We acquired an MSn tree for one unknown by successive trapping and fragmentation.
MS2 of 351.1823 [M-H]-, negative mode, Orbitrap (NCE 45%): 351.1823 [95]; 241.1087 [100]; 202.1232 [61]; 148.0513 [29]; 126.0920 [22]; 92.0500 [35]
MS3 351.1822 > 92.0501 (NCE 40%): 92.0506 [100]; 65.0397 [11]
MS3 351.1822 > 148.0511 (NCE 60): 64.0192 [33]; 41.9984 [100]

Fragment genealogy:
C20H23N4O2- -(C14H17N3O2)-> C6H6N-
C20H23N4O2- -(C13H17NO)-> C7H6N3O-
formula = C20H24N4O2
smiles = O=C(Nc1cc2n(n1)CCC2)c1cccc(NC(=O)C2CCCCC2)c1
